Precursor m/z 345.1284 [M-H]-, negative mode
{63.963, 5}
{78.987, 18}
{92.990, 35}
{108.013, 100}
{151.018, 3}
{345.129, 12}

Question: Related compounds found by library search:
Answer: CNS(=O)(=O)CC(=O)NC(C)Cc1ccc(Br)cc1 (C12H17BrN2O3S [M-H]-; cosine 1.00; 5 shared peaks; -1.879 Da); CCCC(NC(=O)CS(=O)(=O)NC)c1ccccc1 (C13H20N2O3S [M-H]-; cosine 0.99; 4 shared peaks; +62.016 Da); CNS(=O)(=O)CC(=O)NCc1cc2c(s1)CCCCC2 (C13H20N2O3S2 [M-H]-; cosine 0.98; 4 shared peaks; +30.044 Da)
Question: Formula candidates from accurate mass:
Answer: C11H22N8OS2 (-0.4 ppm), C14H25ClF2O5 (-0.5 ppm), C18H20ClFN4 (-1.1 ppm), C18H22N2O3S (+1.6 ppm), C16H27O4PS (-3.2 ppm); 79 CHNOPSFCl formulas within 10 ppm
Question: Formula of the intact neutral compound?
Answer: C18H22N2O3S
Question: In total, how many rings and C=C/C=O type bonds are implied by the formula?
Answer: 9
Question: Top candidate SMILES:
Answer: C(C)(Cc1ccc(-c2ccccc2)cc1)NC(=O)CS(=O)(=O)NC
Question: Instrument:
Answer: Bruker timsTOF Pro 2
Question: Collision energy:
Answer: 20/40/60 eV combined
Question: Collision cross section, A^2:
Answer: 188.1
